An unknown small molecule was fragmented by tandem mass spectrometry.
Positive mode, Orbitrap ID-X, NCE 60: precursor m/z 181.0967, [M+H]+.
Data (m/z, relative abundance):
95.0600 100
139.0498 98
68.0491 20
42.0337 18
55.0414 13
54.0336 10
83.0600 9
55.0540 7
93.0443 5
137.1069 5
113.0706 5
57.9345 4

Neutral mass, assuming [M+H]+: 181.0967 - 1.0073 = 180.0894 Da.
At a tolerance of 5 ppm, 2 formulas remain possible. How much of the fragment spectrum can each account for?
C4H13ClN6 +2.2 ppm, 13%
C9H12N2O2 -2.5 ppm, 98%
Discriminating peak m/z 95.0600: C9H12N2O2 explains as C5H7N2+; C4H13ClN6 has no candidate.
Most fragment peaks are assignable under C9H12N2O2, so it is kept (-2.5 ppm, RDBE 5).
Candidate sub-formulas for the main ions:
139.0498 C6H7N2O2+, loss of C3H6
137.1069 C8H13N2+, loss of carbon dioxide (CO2)
113.0706 C5H9N2O+, loss of C4H4O
95.0600 C5H7N2+, loss of C4H6O2
93.0443 C5H5N2+, loss of C4H8O2
83.0600 C4H7N2+, loss of C5H6O2
55.0540 C4H7+, loss of C5H6N2O2
Pretty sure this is 2-Methyl-4,5,6,7-tetrahydro-2H-indazole-3-carboxylic acid, C9H12N2O2, SMILES OC(=O)c1c2c(nn1C)CCCC2.
